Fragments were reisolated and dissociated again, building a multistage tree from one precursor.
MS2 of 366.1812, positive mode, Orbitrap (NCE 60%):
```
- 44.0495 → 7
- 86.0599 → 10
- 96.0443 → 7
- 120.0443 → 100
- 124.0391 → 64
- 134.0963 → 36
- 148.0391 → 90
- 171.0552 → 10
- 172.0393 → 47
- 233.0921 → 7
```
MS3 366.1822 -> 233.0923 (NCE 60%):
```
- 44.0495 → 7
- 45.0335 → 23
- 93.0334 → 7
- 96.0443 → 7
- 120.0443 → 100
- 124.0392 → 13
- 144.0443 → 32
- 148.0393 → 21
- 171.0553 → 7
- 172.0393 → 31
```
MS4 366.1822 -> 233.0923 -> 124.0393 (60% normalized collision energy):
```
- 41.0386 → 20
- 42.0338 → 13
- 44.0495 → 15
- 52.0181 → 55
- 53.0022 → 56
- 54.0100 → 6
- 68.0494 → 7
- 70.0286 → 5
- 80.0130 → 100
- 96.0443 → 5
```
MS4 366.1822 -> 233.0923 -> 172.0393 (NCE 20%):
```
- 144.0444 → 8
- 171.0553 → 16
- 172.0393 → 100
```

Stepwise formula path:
C21H24N3O3+ -(C9H11N)-> C12H13N2O3+ -(C6H7NO)-> C6H6NO2+
C21H24N3O3+ -(C9H11N)-> C12H13N2O3+ -(C2H7NO)-> C10H6NO2+
{"adduct": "[M+H]+", "formula": "C21H23N3O3", "smiles": "CN1CCN(C(=O)CC2Oc3ccccc3NC2=O)C(c2ccccc2)C1"}
